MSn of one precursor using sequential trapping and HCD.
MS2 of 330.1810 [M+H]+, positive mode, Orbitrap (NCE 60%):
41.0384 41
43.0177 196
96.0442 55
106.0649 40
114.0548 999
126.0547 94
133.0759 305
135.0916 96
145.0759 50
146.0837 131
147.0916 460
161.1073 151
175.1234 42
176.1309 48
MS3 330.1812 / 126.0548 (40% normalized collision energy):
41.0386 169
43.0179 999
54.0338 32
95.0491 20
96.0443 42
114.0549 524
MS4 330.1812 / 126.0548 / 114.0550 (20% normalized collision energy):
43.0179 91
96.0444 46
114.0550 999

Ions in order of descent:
C18H24N3O3+, minus C12H16N2O gives C6H8NO2+, minus C gives C5H8NO2+
- Provide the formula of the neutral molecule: C18H23N3O3
- Candidate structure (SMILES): CC1CCN(C)c2ccccc2N1C(=O)COCc1cc(C)on1
